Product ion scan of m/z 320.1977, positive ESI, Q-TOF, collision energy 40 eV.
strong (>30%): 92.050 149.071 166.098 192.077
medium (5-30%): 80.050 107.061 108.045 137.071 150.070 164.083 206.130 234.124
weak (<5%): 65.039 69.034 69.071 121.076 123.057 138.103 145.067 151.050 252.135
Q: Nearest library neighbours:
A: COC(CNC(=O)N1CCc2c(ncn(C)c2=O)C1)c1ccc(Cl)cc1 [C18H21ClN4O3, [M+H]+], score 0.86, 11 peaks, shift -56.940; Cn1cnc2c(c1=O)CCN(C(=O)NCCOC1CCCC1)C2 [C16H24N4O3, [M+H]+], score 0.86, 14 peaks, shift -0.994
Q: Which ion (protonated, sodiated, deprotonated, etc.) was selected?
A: [M+H]+
Q: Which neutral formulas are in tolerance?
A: C17H25N3O3 (+2.6 ppm), C15H27F2N3S (+3.3 ppm), C12H25F4N3O2 (+6.7 ppm), C10H22FN9O2 (+7.4 ppm); 17 CHNOPSFCl formulas within 10 ppm
Q: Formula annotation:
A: C17H25N3O3
Q: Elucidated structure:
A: CCC(OC1CCCC1)C(=O)N1CCc2c(ncn(C)c2=O)C1
